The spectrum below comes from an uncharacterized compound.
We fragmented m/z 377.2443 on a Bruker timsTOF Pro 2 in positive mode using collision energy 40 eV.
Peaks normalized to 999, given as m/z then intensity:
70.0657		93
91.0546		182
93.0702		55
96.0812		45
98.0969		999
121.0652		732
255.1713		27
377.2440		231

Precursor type [M+H]+; M(neutral) = 377.2443 - 1.0073 = 376.2370 Da.
Mass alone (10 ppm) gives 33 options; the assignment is C21H32N2O4, error +2.2 ppm, RDBE 7.
The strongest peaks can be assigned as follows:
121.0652 C8H9O+, loss of C13H24N2O3
98.0969 C6H12N+, loss of C15H21NO4
96.0812 C6H10N+, loss of C15H23NO4
93.0702 C7H9+, loss of C14H24N2O4
91.0546 C7H7+, loss of C14H26N2O4; benzyl/tropylium
70.0657 C4H8N+, loss of C17H25NO4
The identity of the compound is COc1ccccc1COC1CCN(C(=O)COC2CCN(C)CC2)CC1, formula C21H32N2O4.
Remember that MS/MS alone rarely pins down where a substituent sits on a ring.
